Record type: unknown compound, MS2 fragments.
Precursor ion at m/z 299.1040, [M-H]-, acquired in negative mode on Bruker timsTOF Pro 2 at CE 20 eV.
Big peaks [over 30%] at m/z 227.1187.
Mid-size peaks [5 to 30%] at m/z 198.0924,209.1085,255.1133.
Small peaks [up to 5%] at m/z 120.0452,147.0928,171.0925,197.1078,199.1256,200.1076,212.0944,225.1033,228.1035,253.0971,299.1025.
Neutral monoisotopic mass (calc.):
300.1110
Can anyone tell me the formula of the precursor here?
C16H15N2O4-
Which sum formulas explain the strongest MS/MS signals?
255.1133 C15H15N2O2-; 227.1187 C14H15N2O-; 209.1085 C14H13N2-
What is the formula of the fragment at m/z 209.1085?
C14H13N2-
Can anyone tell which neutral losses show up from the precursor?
CO2 (carbon dioxide) to 255.1133
Assigned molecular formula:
C16H16N2O4
What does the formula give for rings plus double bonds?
10
Key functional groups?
carboxylic acid; amide; pyridine; furan
Proposed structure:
Cc1cnc(C(=O)N2CCc3occc3C2C(=O)O)cc1C
